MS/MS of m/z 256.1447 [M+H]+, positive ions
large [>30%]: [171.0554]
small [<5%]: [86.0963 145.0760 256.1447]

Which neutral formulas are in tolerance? C15H17N3O (+1.0 ppm), C12H18FN3O2 (-3.5 ppm), C7H21N5O3S (+3.6 ppm); 4 CHNOPSFCl formulas within 5 ppm
Which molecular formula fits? C15H17N3O
Assign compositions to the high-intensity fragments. 171.0554 C10H7N2O+; 145.0760 C9H9N2+
Rings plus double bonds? 9
Structure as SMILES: O=C(Nc1cnc2ccccc2c1)NC1CCCC1
Which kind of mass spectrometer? Orbitrap ID-X
Which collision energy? NCE 30%
